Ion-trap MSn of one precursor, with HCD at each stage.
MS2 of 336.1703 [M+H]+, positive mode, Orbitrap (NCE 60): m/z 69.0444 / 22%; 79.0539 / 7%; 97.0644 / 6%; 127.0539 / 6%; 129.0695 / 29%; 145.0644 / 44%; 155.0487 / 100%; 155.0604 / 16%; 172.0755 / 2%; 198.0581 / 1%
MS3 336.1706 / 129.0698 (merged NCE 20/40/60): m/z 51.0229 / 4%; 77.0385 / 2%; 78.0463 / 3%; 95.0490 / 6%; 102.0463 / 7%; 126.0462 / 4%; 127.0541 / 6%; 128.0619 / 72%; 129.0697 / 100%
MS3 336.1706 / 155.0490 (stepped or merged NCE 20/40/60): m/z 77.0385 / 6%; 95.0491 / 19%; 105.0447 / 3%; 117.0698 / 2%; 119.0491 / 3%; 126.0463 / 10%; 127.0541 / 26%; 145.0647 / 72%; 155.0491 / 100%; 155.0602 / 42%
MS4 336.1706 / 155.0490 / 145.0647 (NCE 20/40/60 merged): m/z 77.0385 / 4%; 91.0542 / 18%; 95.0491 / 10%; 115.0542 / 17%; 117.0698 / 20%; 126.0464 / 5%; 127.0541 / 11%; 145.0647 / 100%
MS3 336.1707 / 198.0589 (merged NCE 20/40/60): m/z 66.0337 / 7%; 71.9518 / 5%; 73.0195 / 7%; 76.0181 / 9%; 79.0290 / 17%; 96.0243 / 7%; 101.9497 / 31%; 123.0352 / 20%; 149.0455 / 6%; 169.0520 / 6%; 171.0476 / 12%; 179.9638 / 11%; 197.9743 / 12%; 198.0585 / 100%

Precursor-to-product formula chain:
C20H22N3O2+, minus C10H13N3O2 gives C10H9+
C20H22N3O2+, minus C9H15N3O gives C11H7O+
FORMULA: C20H21N3O2
SMILES: O=C(NC1CC(Cn2ccnc2)CC1O)c1ccc2ccccc2c1
